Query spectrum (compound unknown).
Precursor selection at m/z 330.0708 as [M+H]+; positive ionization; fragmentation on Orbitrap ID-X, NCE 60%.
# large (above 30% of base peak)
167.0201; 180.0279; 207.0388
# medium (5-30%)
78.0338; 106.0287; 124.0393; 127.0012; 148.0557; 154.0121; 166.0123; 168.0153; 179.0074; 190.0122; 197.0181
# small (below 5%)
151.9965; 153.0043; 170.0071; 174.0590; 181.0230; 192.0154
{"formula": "C16H12FN3O2S", "smiles": "O=C(OC1CN(c2nc3ccc(F)cc3s2)C1)c1cccnc1"}
